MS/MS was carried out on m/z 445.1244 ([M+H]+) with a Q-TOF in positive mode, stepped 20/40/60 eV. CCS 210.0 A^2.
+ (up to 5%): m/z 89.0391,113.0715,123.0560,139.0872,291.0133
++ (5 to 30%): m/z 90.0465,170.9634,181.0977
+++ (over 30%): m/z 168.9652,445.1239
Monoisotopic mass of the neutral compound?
444.1161
PRECURSOR_FORMULA:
C21H26BrN4O2+
Which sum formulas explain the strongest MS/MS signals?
181.0977 C9H13N2O2+, 168.9652 C7H6Br+, 90.0465 C7H6+
What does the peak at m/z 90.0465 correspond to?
C7H6+
Seeing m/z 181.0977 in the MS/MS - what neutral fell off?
C12H13BrN2
What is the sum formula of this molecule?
C21H25BrN4O2
Rings/DBs:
11
Substructures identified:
amide, lactam, benzene ring, piperidine, pyrazole, aryl bromide
Give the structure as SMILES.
Cc1nn(Cc2cccc(Br)c2)c(C)c1C(=O)N1CCC2(CC1)CNC(=O)C2
Q: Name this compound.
8-{1-[(3-bromophenyl)methyl]-3,5-dimethyl-1H-pyrazole-4-carbonyl}-2,8-diazaspiro[4.5]decan-3-one
